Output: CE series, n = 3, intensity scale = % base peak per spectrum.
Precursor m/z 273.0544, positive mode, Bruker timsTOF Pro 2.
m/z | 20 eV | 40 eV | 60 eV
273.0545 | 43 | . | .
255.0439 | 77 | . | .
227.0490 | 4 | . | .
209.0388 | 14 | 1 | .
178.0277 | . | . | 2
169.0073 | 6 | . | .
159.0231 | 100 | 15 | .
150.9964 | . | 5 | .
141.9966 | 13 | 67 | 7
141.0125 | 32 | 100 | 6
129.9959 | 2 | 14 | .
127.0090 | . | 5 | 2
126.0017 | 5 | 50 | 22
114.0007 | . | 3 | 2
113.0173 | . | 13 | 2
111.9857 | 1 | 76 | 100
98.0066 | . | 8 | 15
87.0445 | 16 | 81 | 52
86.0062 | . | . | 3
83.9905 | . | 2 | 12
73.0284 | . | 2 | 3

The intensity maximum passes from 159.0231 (C5H7N2O2S+) at low energy to 111.9857 (C4H2NOS+) at high energy.
1. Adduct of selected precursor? [M+H]+
2. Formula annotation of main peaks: 255.0439 C10H11N2O4S+, 209.0388 C9H9N2O2S+, 159.0231 C5H7N2O2S+, 141.9966 C5H4NO2S+, 141.0125 C5H5N2OS+, 129.9959 C4H4NO2S+, 126.0017 C5H4NOS+, 113.0173 C4H5N2S+
3. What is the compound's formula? C10H12N2O5S
4. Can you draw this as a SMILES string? O=C(O)c1csc(CNC(=O)C2COCCO2)n1
